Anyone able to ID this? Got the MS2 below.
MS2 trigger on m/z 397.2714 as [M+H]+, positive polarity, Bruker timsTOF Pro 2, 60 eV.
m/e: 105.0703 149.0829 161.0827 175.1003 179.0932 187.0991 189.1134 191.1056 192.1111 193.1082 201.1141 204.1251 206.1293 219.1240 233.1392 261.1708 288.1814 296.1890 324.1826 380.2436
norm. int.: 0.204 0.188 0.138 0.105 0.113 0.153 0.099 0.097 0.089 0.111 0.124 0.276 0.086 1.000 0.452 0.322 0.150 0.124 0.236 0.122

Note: [M+H]+ assumed; M = 397.2714 - 1.0073 = 396.2641 Da.
Filtering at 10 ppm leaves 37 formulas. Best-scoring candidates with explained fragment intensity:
C22H32N6O +0.9 ppm, 100%
C19H33FN6O2 -2.0 ppm, 88%
C20H37N4O2P -3.3 ppm, 95%
C21H36N2O5 +4.3 ppm, 93%
C19H36N6OS -7.6 ppm, 78%
best_formula=C22H32N6O ppm_error=+0.9 rdbe=10
Proposed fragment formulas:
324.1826 C18H22N5O+, loss of C4H11N
288.1814 C15H22N5O+, loss of C7H11N
261.1708 C14H21N4O+, loss of C8H12N2
233.1392 C12H17N4O+, loss of C10H16N2
219.1240 C11H15N4O+, loss of C11H18N2
204.1251 C10H14N5+, loss of C12H19NO
187.0991 C10H11N4+, loss of C12H22N2O
149.0829 C7H9N4+, loss of C15H24N2O
105.0703 C8H9+, loss of C14H24N6O
Candidate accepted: COC1CC(CN)N(c2cc(N3CCN(CCc4ccccc4)CC3)ncn2)C1, C22H32N6O.
